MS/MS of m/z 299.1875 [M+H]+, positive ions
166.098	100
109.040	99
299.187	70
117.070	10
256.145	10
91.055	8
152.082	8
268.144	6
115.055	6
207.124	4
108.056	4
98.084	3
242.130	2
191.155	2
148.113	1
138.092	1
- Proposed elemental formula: C17H22N4O
- Which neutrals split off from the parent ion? CH5N (methylamine) to 268.144
- Which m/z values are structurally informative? 91.055 = benzyl/tropylium
- What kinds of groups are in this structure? amide, tertiary amine, benzene ring, piperazine, pyrazole
- Give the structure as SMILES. Cc1cc(C(=O)N2CCN(C)C(Cc3ccccc3)C2)n[nH]1
- Instrument: Bruker timsTOF Pro 2
- CE: stepped 20/40/60 eV
- CCS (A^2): 173.8
